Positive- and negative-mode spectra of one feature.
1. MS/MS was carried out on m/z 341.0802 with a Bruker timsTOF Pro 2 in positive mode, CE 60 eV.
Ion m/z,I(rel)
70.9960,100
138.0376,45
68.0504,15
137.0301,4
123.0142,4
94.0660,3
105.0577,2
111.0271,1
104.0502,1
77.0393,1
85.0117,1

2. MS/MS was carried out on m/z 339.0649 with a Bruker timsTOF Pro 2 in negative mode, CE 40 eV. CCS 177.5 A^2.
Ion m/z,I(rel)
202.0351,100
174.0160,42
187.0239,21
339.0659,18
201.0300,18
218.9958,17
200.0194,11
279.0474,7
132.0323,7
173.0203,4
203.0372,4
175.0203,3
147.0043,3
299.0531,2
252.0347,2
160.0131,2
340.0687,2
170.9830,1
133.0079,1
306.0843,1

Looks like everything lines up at 340.0729 from 341.0802 as [M+H]+; 340.0722 from 339.0649 as [M-H]- neutral.
FORMULA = C13H11F3N6S
FRAGMENTS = from the [M+H]+ precursor, 138.0376 C7H8NS+
SMILES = FC(F)(F)c1cc(NCc2csc(C3CC3)n2)n2ncnc2n1
